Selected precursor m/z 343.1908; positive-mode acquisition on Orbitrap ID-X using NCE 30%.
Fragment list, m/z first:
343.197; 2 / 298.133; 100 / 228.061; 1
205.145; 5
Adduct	[M+H]+
Formula	C14H26N6O2S
Smiles	Cc1cc(N2CCCCC2)nc(NCCNS(=O)(=O)N(C)C)n1
